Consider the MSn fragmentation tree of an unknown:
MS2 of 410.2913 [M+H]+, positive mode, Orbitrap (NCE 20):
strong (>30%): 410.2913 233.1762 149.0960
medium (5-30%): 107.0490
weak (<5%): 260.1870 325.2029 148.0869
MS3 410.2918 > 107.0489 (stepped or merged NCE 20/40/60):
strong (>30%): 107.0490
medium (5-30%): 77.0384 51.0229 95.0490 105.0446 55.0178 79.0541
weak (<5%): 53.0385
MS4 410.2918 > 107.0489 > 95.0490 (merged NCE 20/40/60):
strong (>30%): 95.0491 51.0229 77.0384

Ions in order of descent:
C24H36N5O+ -(C17H29N5)-> C7H7O+ -(C)-> C6H7O+
Q: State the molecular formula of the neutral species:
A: C24H35N5O
Q: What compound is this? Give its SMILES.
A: CCCN1CCN(c2ncc3c(n2)CCN(Cc2ccc(OC(C)C)cc2)C3)CC1
Q: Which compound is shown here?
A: 1-(6-{[4-(PROPAN-2-YLOXY)PHENYL]METHYL}-5H,6H,7H,8H-PYRIDO[4,3-D]PYRIMIDIN-2-YL)-4-PROPYLPIPERAZINE
